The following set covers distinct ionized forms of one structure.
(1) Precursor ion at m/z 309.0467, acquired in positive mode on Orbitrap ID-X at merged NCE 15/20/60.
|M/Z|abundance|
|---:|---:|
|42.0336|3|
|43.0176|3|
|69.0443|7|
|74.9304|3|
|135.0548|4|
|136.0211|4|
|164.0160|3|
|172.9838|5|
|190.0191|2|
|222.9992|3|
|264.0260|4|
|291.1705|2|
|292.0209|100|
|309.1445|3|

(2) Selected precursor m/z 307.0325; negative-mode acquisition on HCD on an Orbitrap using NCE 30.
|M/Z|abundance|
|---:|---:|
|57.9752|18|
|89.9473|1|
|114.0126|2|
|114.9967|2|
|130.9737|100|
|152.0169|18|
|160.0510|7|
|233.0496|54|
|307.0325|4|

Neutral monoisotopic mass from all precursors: 308.0394 from 309.0467 as [M+H]+; 308.0398 from 307.0325 as [M-H]-.
1. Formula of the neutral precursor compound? C12H12N4O2S2
2. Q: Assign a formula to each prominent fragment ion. from the [M+H]+ precursor, 292.0209 C12H10N3O2S2+; 264.0260 C11H10N3OS2+; 172.9838 C5H5N2OS2+; 136.0211 C7H6NS+; 135.0548 C7H7N2O+
3. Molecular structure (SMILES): c1(SCC(=O)Nc2oc(C)c(C)c2C#N)nnc(C)s1
